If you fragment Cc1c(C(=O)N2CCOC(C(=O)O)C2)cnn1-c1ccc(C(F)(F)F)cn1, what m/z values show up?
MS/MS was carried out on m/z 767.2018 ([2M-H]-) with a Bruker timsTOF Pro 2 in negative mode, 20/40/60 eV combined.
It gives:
High (over 30%) at m/z 383.098 [C16H14F3N4O4-].
Mid (5 to 30%) at m/z 130.051 [C5H8NO3-].
Low (up to 5%) at m/z 252.039 [C11H5F3N3O-]	226.060 [C10H7F3N3-].
CCS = 250.7
